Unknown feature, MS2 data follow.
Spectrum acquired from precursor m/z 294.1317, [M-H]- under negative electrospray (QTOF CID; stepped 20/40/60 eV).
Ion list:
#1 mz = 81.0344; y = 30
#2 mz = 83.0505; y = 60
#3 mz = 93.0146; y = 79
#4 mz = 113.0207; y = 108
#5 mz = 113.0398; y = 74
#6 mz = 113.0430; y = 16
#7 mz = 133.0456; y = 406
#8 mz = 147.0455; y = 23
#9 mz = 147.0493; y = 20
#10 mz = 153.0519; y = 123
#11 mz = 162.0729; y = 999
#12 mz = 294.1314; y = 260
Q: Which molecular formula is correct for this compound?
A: C16H19F2NO2
Q: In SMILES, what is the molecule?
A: O=C(NCC1(c2ccc(F)cc2F)CC1)C1(O)CCCC1
